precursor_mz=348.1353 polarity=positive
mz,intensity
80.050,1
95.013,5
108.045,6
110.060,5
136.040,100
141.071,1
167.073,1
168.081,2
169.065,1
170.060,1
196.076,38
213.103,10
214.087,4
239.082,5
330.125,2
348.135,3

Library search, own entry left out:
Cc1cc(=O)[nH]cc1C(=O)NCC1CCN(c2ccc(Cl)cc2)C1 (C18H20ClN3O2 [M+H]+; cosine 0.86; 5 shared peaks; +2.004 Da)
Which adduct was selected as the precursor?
[M+H]+
Formula:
C20H17N3O3
Fragment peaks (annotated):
239.082 C14H11N2O2+; 213.103 C13H13N2O+; 196.076 C13H10NO+; 136.040 C7H6NO2+; 110.060 C6H8NO+; 108.045 C6H6NO+
Propose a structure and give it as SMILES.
Cn1cc(C(=O)Nc2cccc(-c3ccc4c(c3)CCO4)n2)ccc1=O
Which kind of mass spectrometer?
Bruker timsTOF Pro 2
Which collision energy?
40 eV
CCS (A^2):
188.1
